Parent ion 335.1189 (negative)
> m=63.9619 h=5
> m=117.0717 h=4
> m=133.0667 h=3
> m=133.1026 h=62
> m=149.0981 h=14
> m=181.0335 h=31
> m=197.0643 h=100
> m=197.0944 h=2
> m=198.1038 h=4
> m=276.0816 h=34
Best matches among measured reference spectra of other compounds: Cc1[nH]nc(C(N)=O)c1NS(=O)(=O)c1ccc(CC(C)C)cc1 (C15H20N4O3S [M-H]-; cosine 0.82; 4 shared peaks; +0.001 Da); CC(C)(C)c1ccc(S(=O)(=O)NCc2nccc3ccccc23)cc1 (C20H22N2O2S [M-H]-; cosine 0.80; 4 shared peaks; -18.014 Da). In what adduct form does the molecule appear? [M-H]-. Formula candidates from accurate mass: C23H16N2O (-0.3 ppm), C15H20N4O3S (+1.7 ppm), C14H22ClF5O (-5.2 ppm); 66 CHNOPSFCl formulas within 10 ppm. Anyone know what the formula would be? C15H20N4O3S. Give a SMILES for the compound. Cn1ncc(NS(=O)(=O)c2ccc(C(C)(C)C)cc2)c1C(N)=O. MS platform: Bruker timsTOF Pro 2. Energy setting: 60 eV. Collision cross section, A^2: 182.4.
